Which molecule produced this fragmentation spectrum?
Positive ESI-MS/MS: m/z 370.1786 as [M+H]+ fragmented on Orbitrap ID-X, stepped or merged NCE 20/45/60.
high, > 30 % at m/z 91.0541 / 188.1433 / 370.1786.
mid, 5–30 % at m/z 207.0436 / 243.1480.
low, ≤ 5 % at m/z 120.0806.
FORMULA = C20H24ClN5
SMILES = c1ccccc1CN1CCC(C)C(N(C)c2nc(Cl)nc3[nH]ccc23)C1
